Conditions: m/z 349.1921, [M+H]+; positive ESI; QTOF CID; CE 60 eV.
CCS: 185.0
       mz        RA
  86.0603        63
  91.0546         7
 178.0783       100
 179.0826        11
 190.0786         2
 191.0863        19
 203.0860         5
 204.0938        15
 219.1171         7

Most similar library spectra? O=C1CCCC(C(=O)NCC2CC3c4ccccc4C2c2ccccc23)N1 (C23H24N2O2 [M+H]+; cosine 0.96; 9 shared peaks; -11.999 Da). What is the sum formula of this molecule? C22H24N2O2. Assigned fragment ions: 204.0938 C16H12+; 191.0863 C15H11+; 178.0783 C14H10+; 91.0546 C7H7+; 86.0603 C4H8NO+. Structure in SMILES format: O=C(NCC1CC2c3ccccc3C1c1ccccc12)C1COCCN1.
